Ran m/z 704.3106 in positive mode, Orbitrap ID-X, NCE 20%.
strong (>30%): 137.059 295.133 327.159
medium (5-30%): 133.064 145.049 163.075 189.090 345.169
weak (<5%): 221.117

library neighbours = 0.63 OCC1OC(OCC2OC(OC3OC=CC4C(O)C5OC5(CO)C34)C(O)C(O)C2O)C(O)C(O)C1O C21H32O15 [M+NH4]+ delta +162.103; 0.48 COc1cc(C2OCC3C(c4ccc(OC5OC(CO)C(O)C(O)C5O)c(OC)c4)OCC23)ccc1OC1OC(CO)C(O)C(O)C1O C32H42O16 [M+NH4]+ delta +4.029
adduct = [M+NH4]+
formula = C32H46O16
fragments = 327.159 C20H23O4+, 295.133 C19H19O3+, 137.059 C8H9O2+
class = Lignan glycosides
smiles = COc1cc(CC(COC2OC(CO)C(O)C(O)C2O)C(COC2OC(CO)C(O)C(O)C2O)Cc2ccc(O)c(OC)c2)ccc1O
name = Secoisolariciresinol diglucoside
